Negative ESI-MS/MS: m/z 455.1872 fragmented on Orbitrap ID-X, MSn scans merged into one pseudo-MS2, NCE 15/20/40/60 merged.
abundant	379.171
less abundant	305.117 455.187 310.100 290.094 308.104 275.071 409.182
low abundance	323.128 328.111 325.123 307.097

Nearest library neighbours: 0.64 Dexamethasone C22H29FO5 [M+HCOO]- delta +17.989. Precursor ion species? [M+HCOO]-. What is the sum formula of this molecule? C22H28F2O5. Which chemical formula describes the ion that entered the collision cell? C23H29F2O7-. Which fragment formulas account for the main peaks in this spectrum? 409.182 C22H27F2O5-; 379.171 C21H25F2O4-. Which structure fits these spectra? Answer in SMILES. FC12C(O)CC3(C)C(CC(C)C3(O)C(=O)CO)C1CC(F)C1=CC(=O)C=CC12C.
